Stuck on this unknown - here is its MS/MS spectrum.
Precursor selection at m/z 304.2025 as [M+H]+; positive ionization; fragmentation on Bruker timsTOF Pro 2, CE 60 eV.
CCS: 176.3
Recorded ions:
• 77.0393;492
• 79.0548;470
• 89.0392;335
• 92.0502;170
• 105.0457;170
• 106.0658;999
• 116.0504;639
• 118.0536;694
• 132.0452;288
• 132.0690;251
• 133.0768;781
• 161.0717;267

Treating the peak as [M+H]+ leaves a neutral of 304.2025 - 1.0073 = 303.1952 Da.
The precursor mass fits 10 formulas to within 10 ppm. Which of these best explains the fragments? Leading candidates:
C10H25N9S -0.5 ppm, 38%
C17H25N3O2 +1.8 ppm, 100%
C12H26ClN7 +4.6 ppm, 14%
C10H22FN9O +6.9 ppm, 55%
C15H24F3N3 +9.9 ppm, 38%
Consensus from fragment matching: C17H25N3O2 (+1.8 ppm error, RDBE 7).
Fragment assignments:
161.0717 C9H9N2O+, loss of C8H17NO
133.0768 C8H9N2+, loss of C9H17NO2
132.0690 C8H8N2+, loss of C9H18NO2
132.0452 C8H6NO+, loss of C9H20N2O
118.0536 C7H6N2+, loss of C10H20NO2
105.0457 C6H5N2+, loss of C11H21NO2
79.0548 C6H7+, loss of C11H19N3O2
Assign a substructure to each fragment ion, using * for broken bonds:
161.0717 *Cc1c[nH]nc1-c1ccc(C)o1
Confirmed: Cc1ccc(-c2n[nH]cc2CNCC(O)C2CCCCC2)o1 (C17H25N3O2).
